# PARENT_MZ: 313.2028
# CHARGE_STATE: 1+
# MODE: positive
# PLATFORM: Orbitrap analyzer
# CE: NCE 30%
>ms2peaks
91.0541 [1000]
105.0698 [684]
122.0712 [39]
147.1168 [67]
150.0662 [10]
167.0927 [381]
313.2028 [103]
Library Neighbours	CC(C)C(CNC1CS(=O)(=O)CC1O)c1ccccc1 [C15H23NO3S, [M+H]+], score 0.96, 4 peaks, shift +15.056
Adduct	[M+H]+
Neutral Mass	312.1950
Formula	C18H24N4O
Fragments	167.0927 C7H11N4O+, 105.0698 C8H9+, 91.0541 C7H7+
Smiles	CC(C)CC(NC(=O)C1CCn2ncnc2C1)c1ccccc1
